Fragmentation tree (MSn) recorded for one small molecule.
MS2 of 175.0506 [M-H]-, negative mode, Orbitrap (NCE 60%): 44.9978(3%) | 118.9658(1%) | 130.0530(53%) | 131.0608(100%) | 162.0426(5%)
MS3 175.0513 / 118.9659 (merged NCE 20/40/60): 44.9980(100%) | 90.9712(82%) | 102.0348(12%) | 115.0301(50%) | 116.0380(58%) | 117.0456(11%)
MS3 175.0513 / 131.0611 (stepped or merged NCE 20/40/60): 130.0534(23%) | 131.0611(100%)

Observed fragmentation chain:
C9H7N2O2-, minus CO2 gives C8H7N2-
Molecular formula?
C9H8N2O2
Inferred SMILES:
Cc1nc2ccc(C(=O)O)cc2[nH]1
